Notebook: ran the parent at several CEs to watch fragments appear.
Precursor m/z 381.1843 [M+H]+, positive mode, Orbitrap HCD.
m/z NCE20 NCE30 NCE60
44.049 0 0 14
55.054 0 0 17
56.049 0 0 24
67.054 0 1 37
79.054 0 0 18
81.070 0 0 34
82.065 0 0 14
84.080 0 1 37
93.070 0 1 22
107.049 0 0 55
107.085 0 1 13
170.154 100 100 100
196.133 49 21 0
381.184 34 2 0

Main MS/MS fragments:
196.133 C11H18NO2+, 170.154 C10H20NO+, 107.085 C8H11+, 107.049 C7H7O+, 93.070 C7H9+, 84.080 C5H10N+, 82.065 C5H8N+, 81.070 C6H9+
What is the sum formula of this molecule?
C19H28N2O4S
Give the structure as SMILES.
CS(=O)(=O)c1ccc(CNC(=O)N2CCC(C3CCOCC3)CC2)cc1
